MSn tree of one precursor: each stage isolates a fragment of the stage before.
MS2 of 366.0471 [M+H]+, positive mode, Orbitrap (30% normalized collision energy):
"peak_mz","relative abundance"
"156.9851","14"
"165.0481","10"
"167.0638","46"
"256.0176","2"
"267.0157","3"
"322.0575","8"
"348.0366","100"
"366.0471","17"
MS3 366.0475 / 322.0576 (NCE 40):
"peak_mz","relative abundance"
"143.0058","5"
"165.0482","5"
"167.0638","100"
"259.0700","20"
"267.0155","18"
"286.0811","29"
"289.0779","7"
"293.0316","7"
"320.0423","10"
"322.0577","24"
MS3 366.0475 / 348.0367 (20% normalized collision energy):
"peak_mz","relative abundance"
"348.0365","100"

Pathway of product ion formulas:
C16H14ClFN3O2S+, minus CO2 gives C15H14ClFN3S+
C16H14ClFN3O2S+, minus H2O gives C16H12ClFN3OS+
Anyone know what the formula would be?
C16H13ClFN3O2S
Give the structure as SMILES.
c1cc(F)c(C(=O)Nc2c(C)nc3sc(C)c(C)n3c2=O)c(Cl)c1
